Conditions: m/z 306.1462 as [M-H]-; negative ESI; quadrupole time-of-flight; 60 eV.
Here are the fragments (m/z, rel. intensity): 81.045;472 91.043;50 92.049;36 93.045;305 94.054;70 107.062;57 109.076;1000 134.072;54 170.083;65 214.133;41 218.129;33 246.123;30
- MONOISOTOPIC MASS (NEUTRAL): 307.1532
- PRECURSOR_FORMULA: C15H20N3O4-
- Formula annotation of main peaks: 170.083 C8H12NO3-; 109.076 C6H9N2-; 107.062 C6H7N2-; 94.054 C5H6N2-; 93.045 C5H5N2-
- Can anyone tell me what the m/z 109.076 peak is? C6H9N2-
- Loss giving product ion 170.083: C7H8N2O
- Elemental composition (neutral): C15H21N3O4
- How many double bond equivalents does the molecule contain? 7
- What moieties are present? carboxylic acid; amide; pyrrolidine; pyrazole
- Identify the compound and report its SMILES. CC(C)c1cc(C(=O)N2CC3COCCC3(C(=O)O)C2)n[nH]1
